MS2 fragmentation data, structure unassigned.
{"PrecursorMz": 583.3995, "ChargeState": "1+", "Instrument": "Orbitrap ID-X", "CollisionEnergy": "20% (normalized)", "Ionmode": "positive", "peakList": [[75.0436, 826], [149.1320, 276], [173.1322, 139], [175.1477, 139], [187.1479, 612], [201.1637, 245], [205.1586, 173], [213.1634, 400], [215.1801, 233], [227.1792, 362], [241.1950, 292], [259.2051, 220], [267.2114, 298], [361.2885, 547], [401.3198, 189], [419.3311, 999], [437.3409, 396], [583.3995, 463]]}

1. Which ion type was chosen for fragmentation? [M+H-2H2O]+
2. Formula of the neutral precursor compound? C36H58O8
3. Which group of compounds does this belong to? Lipids and lipid-like molecules > Prenol lipids
4. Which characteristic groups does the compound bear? alcohol; glycoside
5. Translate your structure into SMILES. C12CC(C)(C)CCC13COC21C=CC2C4(C)CCC(OC5OC(C)C(O)C(O)C5O)C(C)(CO)C4CCC2(C)C1(C)CC3O
6. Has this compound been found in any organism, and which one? Bupleurum chinense, Bupleurum marginatum
